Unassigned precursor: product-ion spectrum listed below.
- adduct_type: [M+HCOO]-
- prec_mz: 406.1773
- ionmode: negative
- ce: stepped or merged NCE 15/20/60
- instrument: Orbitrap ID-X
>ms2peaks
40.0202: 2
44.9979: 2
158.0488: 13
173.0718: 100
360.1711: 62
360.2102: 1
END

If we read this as [M+HCOO]-, the neutral should be 406.1773 - 44.9982 = 361.1791 Da.
Elemental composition C22H23N3O2 (+0.2 ppm, RDBE 13), picked from 28 formulas within 5 ppm.
Explained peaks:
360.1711 C22H22N3O2-, loss of formic acid from the adduct (CH2O2)
173.0718 C10H9N2O-, loss of C13H15NO3
158.0488 C9H6N2O-, loss of C14H18NO3
Taken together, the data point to Cn1c(=O)ccc2ccc(NC(=O)NC3(C)CCCc4ccccc43)cc21 (C22H23N3O2).
